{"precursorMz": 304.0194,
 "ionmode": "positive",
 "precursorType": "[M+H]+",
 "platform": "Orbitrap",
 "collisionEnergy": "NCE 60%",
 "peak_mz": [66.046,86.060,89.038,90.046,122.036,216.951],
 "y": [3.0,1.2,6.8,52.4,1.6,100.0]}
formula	C11H14INO
precursor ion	C11H15INO+
rdbe	5
smiles	Ic1ccc(CN2CCOCC2)cc1
name	4-(4-Iodobenzyl)morpholine
